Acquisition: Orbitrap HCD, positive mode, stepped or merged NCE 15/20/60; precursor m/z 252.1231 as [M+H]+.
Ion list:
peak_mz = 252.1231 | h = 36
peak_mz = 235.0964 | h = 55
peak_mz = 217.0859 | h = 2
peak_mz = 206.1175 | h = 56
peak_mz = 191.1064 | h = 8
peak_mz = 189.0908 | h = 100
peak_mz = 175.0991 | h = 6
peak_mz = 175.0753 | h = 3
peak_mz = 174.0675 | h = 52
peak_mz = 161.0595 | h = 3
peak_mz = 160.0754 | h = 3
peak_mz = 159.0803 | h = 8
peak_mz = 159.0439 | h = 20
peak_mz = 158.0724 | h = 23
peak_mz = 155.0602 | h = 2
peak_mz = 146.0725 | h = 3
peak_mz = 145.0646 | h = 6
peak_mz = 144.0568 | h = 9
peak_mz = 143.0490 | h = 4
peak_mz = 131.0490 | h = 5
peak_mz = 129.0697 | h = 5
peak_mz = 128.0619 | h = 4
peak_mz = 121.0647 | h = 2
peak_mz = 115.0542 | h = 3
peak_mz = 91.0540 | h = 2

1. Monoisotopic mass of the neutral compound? 251.1158
2. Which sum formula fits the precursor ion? C13H18NO4+
3. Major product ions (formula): 235.0964 C13H15O4+, 206.1175 C12H16NO2+, 191.1064 C12H15O2+, 189.0908 C12H13O2+, 174.0675 C11H10O2+, 159.0439 C10H7O2+, 158.0724 C11H10O+, 144.0568 C10H8O+
4. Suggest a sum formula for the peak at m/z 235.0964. C13H15O4+
5. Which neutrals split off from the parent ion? H3N (ammonia) to 235.0964; CH2O2 (formic acid (or H2O + CO)) to 206.1175
6. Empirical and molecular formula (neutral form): C13H17NO4
7. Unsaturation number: 6
8. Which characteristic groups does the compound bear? carboxylic acid; methoxy; primary amine; benzene ring
9. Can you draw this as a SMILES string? NC1(C(=O)O)CCc2c(OC)ccc(OC)c2C1
